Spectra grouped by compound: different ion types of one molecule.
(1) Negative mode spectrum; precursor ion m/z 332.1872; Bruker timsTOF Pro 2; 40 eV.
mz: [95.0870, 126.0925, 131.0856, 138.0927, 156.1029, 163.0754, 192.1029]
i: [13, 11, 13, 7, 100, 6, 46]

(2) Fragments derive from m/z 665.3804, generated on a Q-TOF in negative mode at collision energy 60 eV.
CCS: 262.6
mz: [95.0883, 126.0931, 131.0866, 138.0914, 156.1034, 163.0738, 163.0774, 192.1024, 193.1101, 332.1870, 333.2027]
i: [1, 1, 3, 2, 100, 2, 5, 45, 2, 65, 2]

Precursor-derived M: 333.1945 from 332.1872 as [M-H]-; 333.1938 from 665.3804 as [2M-H]-.
Q: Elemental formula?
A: C19H27NO4
Q: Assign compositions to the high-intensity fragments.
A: from the [M-H]- precursor, 192.1029 C11H14NO2-; 156.1029 C8H14NO2-; 131.0856 C10H11-; 126.0925 C7H12NO-; 95.0870 C7H11-
Q: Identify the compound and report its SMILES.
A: Cc1cccc(CC(CNC(=O)CCC2CCOCC2)C(=O)O)c1
